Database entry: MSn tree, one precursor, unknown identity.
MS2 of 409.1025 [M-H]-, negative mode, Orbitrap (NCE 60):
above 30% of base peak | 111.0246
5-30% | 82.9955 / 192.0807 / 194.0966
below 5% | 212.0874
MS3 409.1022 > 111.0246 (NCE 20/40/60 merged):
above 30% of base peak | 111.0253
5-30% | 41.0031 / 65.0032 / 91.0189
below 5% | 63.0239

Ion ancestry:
C22H18FN2O3S- -(C13H15FN2O3S)-> C9H3-
Candidate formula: C22H19FN2O3S. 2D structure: c12ccc(NC(=O)COc3ccccc3F)cc1CN(C(=O)c1cccs1)CC2.
